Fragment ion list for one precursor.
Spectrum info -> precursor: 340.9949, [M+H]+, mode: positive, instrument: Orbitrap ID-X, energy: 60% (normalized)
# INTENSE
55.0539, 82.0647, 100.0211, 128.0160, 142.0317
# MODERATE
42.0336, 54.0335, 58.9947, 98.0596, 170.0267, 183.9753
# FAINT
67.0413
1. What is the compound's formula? C13H13BrN2O2S
2. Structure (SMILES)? Cc1nc(SCC(=O)Nc2ccccc2Br)oc1C
